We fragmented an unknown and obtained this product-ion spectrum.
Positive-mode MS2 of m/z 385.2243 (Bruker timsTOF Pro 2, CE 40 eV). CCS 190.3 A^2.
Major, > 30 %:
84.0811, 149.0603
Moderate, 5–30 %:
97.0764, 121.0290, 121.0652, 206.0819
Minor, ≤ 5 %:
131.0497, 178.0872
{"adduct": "[M+H]+", "diagnostic_ions": "84.0811 = tetrahydropyridinium (piperidine type)", "formula": "C21H28N4O3", "groups": "amide, benzene ring, piperidine, imidazole", "smiles": "CCOc1ccccc1C(=O)NCC(=O)N1CCCC(n2ccnc2CC)C1", "name": "2-ethoxy-N-{2-[3-(2-ethyl-1H-imidazol-1-yl)piperidin-1-yl]-2-oxoethyl}benzamide"}
